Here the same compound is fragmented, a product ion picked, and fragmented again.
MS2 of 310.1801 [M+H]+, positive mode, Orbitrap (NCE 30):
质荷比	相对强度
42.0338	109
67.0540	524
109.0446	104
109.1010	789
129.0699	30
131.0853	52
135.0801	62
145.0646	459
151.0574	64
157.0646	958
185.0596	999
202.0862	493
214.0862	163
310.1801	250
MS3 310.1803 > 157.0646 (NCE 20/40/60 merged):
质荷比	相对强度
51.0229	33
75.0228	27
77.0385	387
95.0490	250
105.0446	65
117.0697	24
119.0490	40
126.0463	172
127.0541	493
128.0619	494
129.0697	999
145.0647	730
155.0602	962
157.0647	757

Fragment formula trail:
C20H24NO2+ -(C9H15NO)-> C11H9O+
{"formula": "C20H23NO2", "smiles": "C1=C(CCNC(=O)COc2ccc3ccccc3c2)CCCC1"}
